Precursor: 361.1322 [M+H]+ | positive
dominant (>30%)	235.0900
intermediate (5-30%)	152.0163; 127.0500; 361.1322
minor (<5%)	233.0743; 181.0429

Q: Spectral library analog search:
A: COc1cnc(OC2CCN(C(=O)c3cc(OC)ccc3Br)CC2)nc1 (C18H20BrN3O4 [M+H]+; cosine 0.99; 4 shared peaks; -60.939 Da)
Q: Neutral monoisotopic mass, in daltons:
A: 360.1256
Q: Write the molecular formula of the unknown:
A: C17H20N4O3S
Q: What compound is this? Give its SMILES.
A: C1CC(Oc2ncc(OC)cn2)CCN1C(=O)c1cccnc1SC
Q: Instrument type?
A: Orbitrap ID-X
Q: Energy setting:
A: NCE 15
